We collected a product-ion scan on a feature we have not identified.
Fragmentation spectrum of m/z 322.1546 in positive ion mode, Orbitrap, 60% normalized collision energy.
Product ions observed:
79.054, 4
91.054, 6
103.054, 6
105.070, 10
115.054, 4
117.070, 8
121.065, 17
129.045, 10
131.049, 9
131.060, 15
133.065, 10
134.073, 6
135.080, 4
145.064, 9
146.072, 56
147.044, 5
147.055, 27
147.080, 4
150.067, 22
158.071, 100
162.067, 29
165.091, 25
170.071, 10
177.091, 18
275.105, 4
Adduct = [M+H]+
Neutral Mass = 321.1477
Precursor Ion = C19H20N3O2+
Fragments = 177.091 C11H13O2+, 165.091 C10H13O2+, 162.067 C10H10O2+, 158.071 C9H8N3+, 150.067 C9H10O2+
Diagnostic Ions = 121.065 = methoxybenzyl
Formula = C19H19N3O2
Rdbe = 12
Groups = methoxy, aniline nitrogen, benzene ring
Smiles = n1cc(N2CCc3cc(OC)c(OC)cc3C2)nc2ccccc12
